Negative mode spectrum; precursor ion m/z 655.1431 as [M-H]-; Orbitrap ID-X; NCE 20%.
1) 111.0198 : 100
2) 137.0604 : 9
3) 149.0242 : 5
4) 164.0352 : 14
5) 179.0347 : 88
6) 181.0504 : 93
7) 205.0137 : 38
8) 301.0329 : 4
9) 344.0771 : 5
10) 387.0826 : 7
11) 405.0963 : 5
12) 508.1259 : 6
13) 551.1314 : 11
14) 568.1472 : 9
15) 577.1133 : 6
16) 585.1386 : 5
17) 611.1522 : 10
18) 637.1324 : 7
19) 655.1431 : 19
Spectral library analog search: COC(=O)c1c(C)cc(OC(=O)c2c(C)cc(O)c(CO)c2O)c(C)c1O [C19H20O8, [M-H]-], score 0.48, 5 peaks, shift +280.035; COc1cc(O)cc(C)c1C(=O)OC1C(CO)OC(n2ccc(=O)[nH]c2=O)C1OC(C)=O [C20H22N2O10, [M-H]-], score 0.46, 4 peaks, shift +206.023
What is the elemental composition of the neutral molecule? C30H28N2O15
What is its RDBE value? 18
Contained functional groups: carboxylic acid, ester, phenol, methoxy, benzene ring, pyrimidine
Structure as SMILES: C=C(Oc1cc(C(=O)OCC2OC(n3ccc(=O)[nH]c3=O)C(OC(C)=O)C2OC(=O)c2c(C)cc(O)cc2OC)ccc1O)C(=O)O
